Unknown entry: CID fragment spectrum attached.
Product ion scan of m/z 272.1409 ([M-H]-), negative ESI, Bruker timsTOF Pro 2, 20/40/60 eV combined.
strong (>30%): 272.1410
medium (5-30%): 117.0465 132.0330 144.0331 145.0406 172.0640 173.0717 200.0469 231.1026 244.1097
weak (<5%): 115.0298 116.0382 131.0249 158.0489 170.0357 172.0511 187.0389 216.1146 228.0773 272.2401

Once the [M-H]- adduct is accounted for, M = 272.1409 + 1.0073 = 273.1482 Da.
10 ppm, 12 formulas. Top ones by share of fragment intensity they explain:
C7H21ClFN7O +0.6 ppm, 57%
C15H19N3O2 +1.6 ppm, 100%
C10H20ClN7 +4.8 ppm, 83%
C8H16FN9O +7.3 ppm, 74%
Fragments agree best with C15H19N3O2, which has 8 rings plus double bonds and a +1.6 ppm error.
Main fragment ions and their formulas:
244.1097 C13H14N3O2-, loss of ethylene (C2H4)
231.1026 C12H13N3O2-, loss of C3H5
200.0469 C10H6N3O2-, loss of C5H12
172.0640 C10H8N2O-, loss of C5H10NO
145.0406 C8H5N2O-, loss of C7H13NO
144.0331 C8H4N2O-, loss of C7H14NO
132.0330 C7H4N2O-, loss of C8H14NO
Matched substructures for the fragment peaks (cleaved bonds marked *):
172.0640 *c1ccc2[nH]c(=O)n(C3CC3)c2c1
132.0330 *c1ccc2[nH]c(=O)n(*)c2c1
Output: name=3-cyclopropyl-N-(2-methylpropyl)-2-oxo-2,3-dihydro-1H-1,3-benzodiazole-5-carboxamide; formula=C15H19N3O2; smiles=CC(C)CNC(=O)c1ccc2[nH]c(=O)n(C3CC3)c2c1
